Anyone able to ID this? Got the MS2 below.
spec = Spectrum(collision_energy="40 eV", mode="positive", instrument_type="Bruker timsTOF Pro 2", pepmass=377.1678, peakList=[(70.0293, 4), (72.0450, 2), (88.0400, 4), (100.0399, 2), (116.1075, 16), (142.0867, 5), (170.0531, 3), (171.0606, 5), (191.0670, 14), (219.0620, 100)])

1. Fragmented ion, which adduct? [M+H]+
2. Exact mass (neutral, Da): 376.1598
3. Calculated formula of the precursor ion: C20H23F2N2O3+
4. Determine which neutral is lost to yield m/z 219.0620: C7H14N2O2
5. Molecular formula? C20H22F2N2O3
6. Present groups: urea; benzene ring; morpholine; aryl fluoride
7. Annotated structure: CCC1COCCN1C(=O)NCc1ccc(Oc2ccccc2F)c(F)c1
8. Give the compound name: 3-ethyl-N-{[3-fluoro-4-(2-fluorophenoxy)phenyl]methyl}morpholine-4-carboxamide
